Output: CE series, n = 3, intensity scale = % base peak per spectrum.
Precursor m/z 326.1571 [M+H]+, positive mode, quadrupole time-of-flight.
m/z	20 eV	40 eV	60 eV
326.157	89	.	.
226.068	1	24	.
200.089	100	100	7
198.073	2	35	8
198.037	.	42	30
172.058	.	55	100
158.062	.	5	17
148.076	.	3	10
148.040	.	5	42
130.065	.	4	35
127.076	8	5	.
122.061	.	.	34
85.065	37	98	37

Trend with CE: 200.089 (C10H12F2NO+) dominant early, 172.058 (C8H8F2NO+) dominant late.
{"fragments": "226.068 C11H10F2NO2+, 200.089 C10H12F2NO+, 198.073 C10H10F2NO+, 198.037 C9H6F2NO2+, 172.058 C8H8F2NO+, 130.065 C9H8N+, 85.065 C5H9O+", "formula": "C17H21F2NO3", "smiles": "O=C(CC1CCCCO1)N1CCCc2cc(OC(F)F)ccc21"}
